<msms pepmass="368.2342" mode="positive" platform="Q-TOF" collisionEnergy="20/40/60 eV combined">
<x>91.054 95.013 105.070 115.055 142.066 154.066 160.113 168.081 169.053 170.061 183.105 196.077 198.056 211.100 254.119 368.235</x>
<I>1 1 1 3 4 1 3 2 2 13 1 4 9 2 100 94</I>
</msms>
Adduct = [M+H]+
Formula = C22H29N3O2
Smiles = CNCC1CCN(C(=O)c2ccc(Oc3ccc(C(C)(C)C)cc3)nc2)C1
